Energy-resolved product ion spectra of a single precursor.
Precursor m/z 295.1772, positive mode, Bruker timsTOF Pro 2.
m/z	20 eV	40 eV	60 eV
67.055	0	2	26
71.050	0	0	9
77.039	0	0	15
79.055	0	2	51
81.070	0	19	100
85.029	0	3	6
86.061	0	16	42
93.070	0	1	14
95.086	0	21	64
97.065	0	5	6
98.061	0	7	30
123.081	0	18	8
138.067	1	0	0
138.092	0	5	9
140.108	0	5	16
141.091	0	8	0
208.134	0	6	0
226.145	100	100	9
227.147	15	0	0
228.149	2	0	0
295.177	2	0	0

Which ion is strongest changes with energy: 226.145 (C12H20NO3+) at the low end, 81.070 (C6H9+) at the high end.
{"adduct": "[M+H]+", "fragments": "226.145 C12H20NO3+; 140.108 C8H14NO+; 123.081 C8H11O+; 98.061 C5H8NO+; 95.086 C7H11+; 93.070 C7H9+; 86.061 C4H8NO+; 81.070 C6H9+", "formula": "C14H22N4O3", "smiles": "C(CC(=O)O)C1CCCCN1C(=O)CCCn1cncn1"}
